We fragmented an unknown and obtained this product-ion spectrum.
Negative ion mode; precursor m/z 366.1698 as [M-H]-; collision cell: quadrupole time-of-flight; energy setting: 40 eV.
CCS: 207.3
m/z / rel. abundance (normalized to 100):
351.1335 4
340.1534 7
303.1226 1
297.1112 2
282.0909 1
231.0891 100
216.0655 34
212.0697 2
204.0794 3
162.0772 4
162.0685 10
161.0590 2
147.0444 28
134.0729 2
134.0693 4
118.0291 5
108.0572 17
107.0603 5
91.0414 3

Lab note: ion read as [M-H]-, so M = 366.1698 + 1.0073 = 367.1771 Da.
55 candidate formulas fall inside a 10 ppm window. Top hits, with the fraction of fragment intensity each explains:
C16H26N5O3P -0.7 ppm, 98%
C15H22FN7O3 +0.7 ppm, 96%
C17H26ClN5O2 -1.2 ppm, 98%
C18H21N7O2 +3.8 ppm, 98%
Fragment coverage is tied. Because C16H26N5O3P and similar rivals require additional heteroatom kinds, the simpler C18H21N7O2 is chosen (+3.8 ppm; RDBE 12).
Main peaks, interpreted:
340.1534 C16H18N7O2-, loss of acetylene (C2H2)
231.0891 C11H11N4O2-, loss of C7H9N3
162.0685 C8H8N3O-, loss of C10H12N4O
108.0572 C5H6N3-, loss of C13H14N4O2
107.0603 C6H7N2-, loss of C12H13N5O2
Rough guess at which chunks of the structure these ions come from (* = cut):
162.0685 *c1cc(C)nc2c1c(=O)[nH]n2C
108.0572 *N(*)c1ccnc(C)n1
The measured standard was 1,6-dimethyl-4-[4-(2-methylpyrimidin-4-yl)piperazine-1-carbonyl]-1H,2H,3H-pyrazolo[3,4-b]pyridin-3-one (C18H21N7O2), SMILES c1(C)nccc(N2CCN(C(=O)c3cc(C)nc4c3c(=O)[nH]n4C)CC2)n1.
